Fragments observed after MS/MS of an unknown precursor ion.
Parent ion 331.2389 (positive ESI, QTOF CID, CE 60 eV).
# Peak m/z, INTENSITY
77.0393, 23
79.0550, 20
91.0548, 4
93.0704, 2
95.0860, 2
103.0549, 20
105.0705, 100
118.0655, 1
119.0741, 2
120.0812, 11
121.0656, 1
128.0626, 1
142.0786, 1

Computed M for [M+H]+: 331.2389 - 1.0073 = 330.2316
Exam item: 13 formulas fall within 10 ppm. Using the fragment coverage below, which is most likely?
C20H30N2O2 +2.7 ppm, 100%
C15H28F2N6 -8.3 ppm, 89%
C25H30 -9.5 ppm, 92%
Under C20H30N2O2, m/z 120.0812 reads as C8H10N+; under C25H30 it has no valid formula.
Result: C20H30N2O2 explains the most MS/MS signal at +2.7 ppm, RDBE 7.
MS2 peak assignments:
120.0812 C8H10N+, loss of C12H21NO2
105.0705 C8H9+, loss of C12H22N2O2
103.0549 C8H7+, loss of C12H24N2O2
79.0550 C6H7+, loss of C14H24N2O2
77.0393 C6H5+, loss of C14H26N2O2; phenyl
Portions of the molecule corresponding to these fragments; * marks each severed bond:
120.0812 *Cc1cccc(CN*)c1
105.0705 *Cc1cccc(C*)c1
103.0549 *Cc1cccc(C*)c1
79.0550 *c1cccc(*)c1
Hence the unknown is CC(C)C1OCCC1C(=O)NCc1cccc(CN2CCCC2)c1, corresponding to C20H30N2O2.
